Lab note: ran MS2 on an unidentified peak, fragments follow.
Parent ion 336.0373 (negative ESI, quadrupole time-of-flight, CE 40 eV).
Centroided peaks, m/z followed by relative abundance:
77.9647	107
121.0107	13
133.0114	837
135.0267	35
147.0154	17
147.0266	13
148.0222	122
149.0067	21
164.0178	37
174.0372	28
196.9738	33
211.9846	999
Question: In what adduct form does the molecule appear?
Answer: [M-H]-
Question: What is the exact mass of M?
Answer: 337.0442
Question: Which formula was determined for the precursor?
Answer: C15H14NO4S2-
Question: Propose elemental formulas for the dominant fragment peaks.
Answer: 211.9846 C8H6NO2S2-; 196.9738 C8H5O2S2-; 135.0267 C8H7S-; 133.0114 C8H5S-; 77.9647 NO2S-
Question: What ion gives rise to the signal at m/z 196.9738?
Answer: C8H5O2S2-
Question: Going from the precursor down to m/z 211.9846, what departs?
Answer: C7H8O2
Question: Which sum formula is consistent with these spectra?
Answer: C15H15NO4S2
Question: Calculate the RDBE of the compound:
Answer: 9
Question: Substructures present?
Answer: carboxylic acid, sulfonamide, benzene ring, pyrrolidine, thiophene
Question: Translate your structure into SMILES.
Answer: CC1C2CN(S(=O)(=O)c3csc4ccccc34)C1(C(=O)O)C2
Question: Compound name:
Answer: rac-(1R,4S,5S)-2-(1-benzothiophene-3-sulfonyl)-5-methyl-2-azabicyclo[2.1.1]hexane-1-carboxylic acid
